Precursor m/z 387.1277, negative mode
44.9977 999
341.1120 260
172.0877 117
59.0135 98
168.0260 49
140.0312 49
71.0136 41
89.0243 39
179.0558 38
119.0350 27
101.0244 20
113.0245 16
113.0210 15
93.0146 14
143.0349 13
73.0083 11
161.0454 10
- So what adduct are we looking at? [M+HCOO]-
- Possible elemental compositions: C18H16F2N4O (+0.8 ppm), C13H14N10O2 (-1.8 ppm), C18H24F2S2 (+2.2 ppm); 33 CHNOPSFCl formulas within 5 ppm
- Formula: C18H16F2N4O
- What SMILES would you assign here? Cc1cc(NC(=O)NCc2ccc(F)c(F)c2)nn1-c1ccccc1
- Record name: 1-[(3,4-difluorophenyl)methyl]-3-(5-methyl-1-phenyl-1H-pyrazol-3-yl)urea
- Instrument: Orbitrap ID-X, MSn scans merged into one pseudo-MS2
- Energy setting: stepped or merged NCE 15/20/40/60
